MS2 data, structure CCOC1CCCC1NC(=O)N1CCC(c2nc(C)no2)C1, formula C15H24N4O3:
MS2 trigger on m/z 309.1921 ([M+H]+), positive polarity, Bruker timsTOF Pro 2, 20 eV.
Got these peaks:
strong (>30%): 263.151 [C13H19N4O2+]
medium (5-30%): 154.098 [C7H12N3O+] 180.077 [C8H10N3O2+] 309.193 [C15H25N4O3+]
weak (<5%): 197.104 [C8H13N4O2+]
